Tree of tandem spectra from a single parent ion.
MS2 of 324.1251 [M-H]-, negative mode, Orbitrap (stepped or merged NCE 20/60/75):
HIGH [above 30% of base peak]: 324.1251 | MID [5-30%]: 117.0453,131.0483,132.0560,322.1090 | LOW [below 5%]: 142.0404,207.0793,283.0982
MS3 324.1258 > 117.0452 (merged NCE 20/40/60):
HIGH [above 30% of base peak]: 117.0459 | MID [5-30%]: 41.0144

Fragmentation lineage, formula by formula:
C20H14N5- -(C13H9N3)-> C7H5N2-
1. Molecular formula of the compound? C20H15N5
2. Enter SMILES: c1cccc2nc(-c3cccc(Nc4nc5ccccc5[nH]4)c3)[nH]c12
